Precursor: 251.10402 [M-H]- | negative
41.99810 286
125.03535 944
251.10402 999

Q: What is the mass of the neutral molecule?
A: 252.1110
Q: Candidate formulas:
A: C12H22ClFS (-0.7 ppm), C12H16N2O4 (+1.1 ppm), C10H18F2N2OS (+2.0 ppm), C7H17ClN6O2 (+4.5 ppm); 6 CHNOPSFCl formulas within 5 ppm
Q: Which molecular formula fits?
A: C12H16N2O4
Q: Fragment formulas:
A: 125.03535 C5H5N2O2-, 41.99810 CNO-
Q: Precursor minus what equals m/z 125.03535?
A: C7H10O2
Q: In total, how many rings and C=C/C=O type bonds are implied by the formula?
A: 6
Q: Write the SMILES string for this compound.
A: Cc1ncoc1C(=O)NCC(CC1CC1)C(=O)O
Q: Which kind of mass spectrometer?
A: Orbitrap ID-X
Q: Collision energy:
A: NCE 20
